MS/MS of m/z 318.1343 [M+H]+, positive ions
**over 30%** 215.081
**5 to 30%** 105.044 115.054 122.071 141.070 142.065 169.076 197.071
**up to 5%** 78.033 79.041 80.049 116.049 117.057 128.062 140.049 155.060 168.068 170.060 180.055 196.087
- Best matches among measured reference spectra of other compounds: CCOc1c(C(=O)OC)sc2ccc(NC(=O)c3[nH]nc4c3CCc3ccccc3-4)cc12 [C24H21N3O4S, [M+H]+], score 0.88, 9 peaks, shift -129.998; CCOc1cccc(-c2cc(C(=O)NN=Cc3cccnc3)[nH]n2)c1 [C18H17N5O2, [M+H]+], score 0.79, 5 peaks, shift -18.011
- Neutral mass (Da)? 317.1277
- Candidate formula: C18H15N5O
- Structure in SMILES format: O=C(NN=Cc1cccnc1)c1[nH]nc2c1CCc1ccccc1-2
- Instrument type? Orbitrap ID-X
- Collision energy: NCE 60
